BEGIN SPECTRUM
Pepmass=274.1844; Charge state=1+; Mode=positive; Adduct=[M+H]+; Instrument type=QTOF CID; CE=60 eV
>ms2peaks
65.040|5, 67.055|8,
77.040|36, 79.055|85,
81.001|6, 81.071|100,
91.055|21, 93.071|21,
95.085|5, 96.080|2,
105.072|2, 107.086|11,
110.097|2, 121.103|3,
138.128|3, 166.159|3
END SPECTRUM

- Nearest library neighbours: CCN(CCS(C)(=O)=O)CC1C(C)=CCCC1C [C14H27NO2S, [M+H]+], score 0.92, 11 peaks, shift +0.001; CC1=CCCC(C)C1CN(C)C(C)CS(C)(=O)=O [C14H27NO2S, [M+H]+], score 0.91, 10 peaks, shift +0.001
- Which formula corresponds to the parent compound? C14H27NO2S
- Which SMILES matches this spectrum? CCS(=O)(=O)CCN(C)CC1C(C)=CCCC1C
